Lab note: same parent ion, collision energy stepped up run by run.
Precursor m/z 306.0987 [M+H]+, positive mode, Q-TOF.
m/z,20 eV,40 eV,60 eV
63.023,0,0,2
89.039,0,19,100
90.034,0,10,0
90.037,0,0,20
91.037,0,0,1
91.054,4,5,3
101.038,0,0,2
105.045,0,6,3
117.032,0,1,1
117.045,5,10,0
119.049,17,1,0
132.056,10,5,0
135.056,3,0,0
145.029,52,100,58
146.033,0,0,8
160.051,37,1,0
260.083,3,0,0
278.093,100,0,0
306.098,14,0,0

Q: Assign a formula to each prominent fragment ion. 145.029 C9H5O2+, 119.049 C8H7O+, 90.034 C6H4N+, 89.039 C7H5+
Q: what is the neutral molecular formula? C16H11N5O2
Common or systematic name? N-[3-(1H-1,2,3,4-tetrazol-5-yl)phenyl]-1-benzofuran-2-carboxamide
Tentative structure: O=C(Nc1cccc(-c2nn[nH]n2)c1)c1cc2ccccc2o1
